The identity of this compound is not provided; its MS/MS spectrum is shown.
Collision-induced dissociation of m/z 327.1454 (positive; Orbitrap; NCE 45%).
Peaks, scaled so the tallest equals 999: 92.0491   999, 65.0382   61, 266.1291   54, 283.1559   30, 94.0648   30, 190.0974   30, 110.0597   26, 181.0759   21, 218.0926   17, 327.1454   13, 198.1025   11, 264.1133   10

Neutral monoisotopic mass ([M+H]+): 327.1454 - 1.0073 = 326.1381 Da
5 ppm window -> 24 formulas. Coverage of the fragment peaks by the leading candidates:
C17H18N4O3 +0.7 ppm, 100%
C14H19FN4O4 -2.8 ppm, 97%
C13H22F3N2O2P +3.1 ppm, 98%
C11H19N8O2P +3.9 ppm, 100%
Rather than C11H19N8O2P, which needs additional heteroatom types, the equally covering C17H18N4O3 is selected (+0.7 ppm, RDBE 11).
Peak-by-peak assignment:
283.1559 C16H19N4O+, loss of carbon dioxide (CO2)
94.0648 C6H8N+, loss of C11H11N3O3
92.0491 C6H6N+, loss of C11H13N3O3
Here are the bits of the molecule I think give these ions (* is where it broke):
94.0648 *Cc1cccnc1
92.0491 *Cc1cccnc1
Result: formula C17H18N4O3, SMILES n1ccc(CNC(=O)OCc2cccnc2)cc1N1CCCC1=O
